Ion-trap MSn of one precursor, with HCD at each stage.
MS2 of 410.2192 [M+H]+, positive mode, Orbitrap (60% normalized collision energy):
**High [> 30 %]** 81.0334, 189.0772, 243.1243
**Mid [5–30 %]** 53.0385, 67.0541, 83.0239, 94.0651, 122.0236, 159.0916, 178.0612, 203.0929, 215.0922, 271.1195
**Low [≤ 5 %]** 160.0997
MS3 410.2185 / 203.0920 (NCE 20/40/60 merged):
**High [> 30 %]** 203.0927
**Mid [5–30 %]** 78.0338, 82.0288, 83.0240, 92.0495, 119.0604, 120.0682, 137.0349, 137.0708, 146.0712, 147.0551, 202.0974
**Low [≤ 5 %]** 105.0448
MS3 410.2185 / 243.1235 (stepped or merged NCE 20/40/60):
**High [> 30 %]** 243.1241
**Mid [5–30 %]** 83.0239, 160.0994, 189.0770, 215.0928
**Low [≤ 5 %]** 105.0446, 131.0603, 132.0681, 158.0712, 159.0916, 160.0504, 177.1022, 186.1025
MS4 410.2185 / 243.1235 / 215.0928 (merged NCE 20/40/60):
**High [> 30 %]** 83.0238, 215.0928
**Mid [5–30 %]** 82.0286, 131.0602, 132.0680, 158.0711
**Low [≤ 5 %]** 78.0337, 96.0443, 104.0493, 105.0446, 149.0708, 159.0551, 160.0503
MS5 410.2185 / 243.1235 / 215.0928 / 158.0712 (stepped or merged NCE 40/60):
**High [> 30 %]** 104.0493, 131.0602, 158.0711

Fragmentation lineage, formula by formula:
C22H28N5O3+, minus C12H17NO2 gives C10H11N4O+
C22H28N5O3+, minus C9H13NO2 gives C13H15N4O+, minus C2H4 gives C11H11N4O+, minus C2H3NO gives C9H8N3+
- Give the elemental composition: C22H27N5O3
- Enter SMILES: Cc1noc(-c2ccc(N3CCCC(C(=O)NC(C)CCc4ccco4)C3)nc2)n1
